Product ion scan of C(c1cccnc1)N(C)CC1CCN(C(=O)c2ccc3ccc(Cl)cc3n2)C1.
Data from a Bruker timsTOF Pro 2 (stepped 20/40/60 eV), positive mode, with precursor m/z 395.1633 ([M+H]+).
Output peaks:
mz,intensity
92.0499,27
94.0658,17
135.0926,13
162.0113,28
259.0630,4
271.0630,12
302.1063,6
395.1638,100
Collision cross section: 190.2
